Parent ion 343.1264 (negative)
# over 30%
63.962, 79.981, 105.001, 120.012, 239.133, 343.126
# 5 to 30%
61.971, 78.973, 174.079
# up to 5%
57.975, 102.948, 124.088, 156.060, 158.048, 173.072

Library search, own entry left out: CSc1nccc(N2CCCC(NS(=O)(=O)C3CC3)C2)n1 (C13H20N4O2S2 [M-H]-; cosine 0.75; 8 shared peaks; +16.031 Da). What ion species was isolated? [M-H]-. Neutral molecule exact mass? 344.1341. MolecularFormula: C14H24N4O2S2. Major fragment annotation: 239.133 C11H19N4S-; 120.012 C3H6NO2S-; 105.001 C3H5O2S-; 79.981 H2NO2S-; 63.962 O2S-. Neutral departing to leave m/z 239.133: C3H4O2S. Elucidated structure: CC(C)(C)c1nnc(N2CCCC(NS(=O)(=O)C3CC3)C2)s1. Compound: N-[1-(5-tert-butyl-1,3,4-thiadiazol-2-yl)piperidin-3-yl]cyclopropanesulfonamide. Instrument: Orbitrap ID-X, MSn scans merged into one pseudo-MS2. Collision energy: NCE 20/40/45/60 merged.
